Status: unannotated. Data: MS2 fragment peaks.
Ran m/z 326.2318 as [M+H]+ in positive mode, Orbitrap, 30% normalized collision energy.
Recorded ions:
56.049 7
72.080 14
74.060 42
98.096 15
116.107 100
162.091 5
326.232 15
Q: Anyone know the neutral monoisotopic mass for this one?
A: 325.2253
Q: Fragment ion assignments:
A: 116.107 C6H14NO+; 98.096 C6H12N+; 74.060 C3H8NO+; 72.080 C4H10N+; 56.049 C3H6N+
Q: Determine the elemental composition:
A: C18H31NO4
Q: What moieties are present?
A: alcohol; secondary amine; benzene ring
Q: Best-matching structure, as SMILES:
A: CC(C)NCC(O)COc1ccc(COCCOC(C)C)cc1
Q: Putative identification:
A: Bisoprolol
